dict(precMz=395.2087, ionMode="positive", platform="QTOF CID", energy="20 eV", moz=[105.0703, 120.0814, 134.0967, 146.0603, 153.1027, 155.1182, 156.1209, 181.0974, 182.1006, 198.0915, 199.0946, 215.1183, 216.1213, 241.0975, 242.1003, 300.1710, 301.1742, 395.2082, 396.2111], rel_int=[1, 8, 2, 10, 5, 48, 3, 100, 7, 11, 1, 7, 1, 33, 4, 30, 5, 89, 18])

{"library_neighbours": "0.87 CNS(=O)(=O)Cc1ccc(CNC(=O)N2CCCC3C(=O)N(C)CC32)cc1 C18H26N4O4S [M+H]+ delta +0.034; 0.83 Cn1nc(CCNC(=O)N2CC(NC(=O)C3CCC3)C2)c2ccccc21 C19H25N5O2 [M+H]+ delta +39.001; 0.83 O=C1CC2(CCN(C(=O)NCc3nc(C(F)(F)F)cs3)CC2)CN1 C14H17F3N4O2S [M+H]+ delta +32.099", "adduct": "[M+H]+", "neutral_mass": "394.2005", "formula": "C22H26N4O3", "smiles": "CN1CC2C(CCCN2C(=O)NCc2ccc(Cn3ccccc3=O)cc2)C1=O"}
